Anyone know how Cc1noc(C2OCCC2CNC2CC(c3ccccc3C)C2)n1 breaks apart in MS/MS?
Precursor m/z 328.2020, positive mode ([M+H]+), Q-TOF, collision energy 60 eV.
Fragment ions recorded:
69.045 3
77.039 10
79.055 15
91.055 35
103.055 14
105.070 100
115.054 64
117.070 29
127.054 11
128.062 32
129.070 60
130.078 61
143.086 6
145.102 10
